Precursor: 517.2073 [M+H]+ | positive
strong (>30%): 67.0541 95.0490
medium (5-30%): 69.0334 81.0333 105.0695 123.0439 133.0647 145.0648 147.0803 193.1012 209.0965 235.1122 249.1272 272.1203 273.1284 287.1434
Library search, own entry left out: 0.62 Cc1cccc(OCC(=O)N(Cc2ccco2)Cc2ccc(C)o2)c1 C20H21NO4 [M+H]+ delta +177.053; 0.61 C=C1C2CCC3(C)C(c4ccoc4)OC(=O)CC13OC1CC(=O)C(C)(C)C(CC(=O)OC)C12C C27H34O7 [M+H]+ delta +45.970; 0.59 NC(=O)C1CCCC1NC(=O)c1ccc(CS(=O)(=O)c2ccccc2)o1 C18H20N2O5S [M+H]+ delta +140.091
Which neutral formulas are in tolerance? C22H36Cl2F6O2 (+0.7 ppm), C27H32O10 (+0.9 ppm), C24H24N10O4 (+3.5 ppm); 195 CHNOPSFCl formulas within 5 ppm
Which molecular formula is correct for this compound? C27H32O10
Product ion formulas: 145.0648 C10H9O+, 95.0490 C6H7O+, 81.0333 C5H5O+
Which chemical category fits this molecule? Fatty Acyls / Eicosanoids
Biosynthetic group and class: Terpenoids / Triterpenoids
Deduced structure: COC(=O)C(O)C1C2(C)CC3(O)C(C(=O)C2O)C24OC25CC(=O)OC(c2ccoc2)C5(C)CCC4C13C
Organism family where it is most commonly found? Meliaceae
MS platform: Orbitrap ID-X
CE: NCE 60%
